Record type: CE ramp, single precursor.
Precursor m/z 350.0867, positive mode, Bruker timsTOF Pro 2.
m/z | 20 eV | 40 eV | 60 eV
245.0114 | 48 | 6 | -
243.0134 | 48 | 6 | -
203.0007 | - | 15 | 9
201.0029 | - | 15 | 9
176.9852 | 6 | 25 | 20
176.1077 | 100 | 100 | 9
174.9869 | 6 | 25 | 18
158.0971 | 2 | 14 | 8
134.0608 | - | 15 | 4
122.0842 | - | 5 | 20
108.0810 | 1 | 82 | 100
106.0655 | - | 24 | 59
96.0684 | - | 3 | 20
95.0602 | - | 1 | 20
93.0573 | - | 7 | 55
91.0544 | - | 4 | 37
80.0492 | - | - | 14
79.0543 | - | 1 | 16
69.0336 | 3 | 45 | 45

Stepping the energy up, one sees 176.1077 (C11H14NO+) lose its lead to 108.0810 (C7H10N+).
1. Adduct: [M+H]+
2. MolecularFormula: C16H20BrN3O
3. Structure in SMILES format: Cc1ccc(NC(=O)CC(C)n2nc(C)c(Br)c2C)cc1
4. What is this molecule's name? 3-(4-bromo-3,5-dimethyl-1H-pyrazol-1-yl)-N-(4-methylphenyl)butanamide
